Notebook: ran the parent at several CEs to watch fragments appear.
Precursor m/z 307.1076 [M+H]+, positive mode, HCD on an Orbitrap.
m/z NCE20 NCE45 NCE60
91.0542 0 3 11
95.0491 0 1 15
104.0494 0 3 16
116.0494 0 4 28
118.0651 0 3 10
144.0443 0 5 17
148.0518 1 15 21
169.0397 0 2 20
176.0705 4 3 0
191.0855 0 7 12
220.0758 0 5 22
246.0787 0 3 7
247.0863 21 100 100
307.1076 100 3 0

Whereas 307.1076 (C18H15N2O3+) is the most intense fragment under gentle conditions, 247.0863 (C16H11N2O+) prevails under harsh ones.
{"fragments": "247.0863 C16H11N2O+, 169.0397 C10H5N2O+", "formula": "C18H14N2O3", "smiles": "COC(=O)Cn1nc(-c2ccccc2)c2oc3ccccc3c21", "name": "methyl (3-phenyl-1H-[1]benzofuro[3,2-c]pyrazol-1-yl)acetate"}
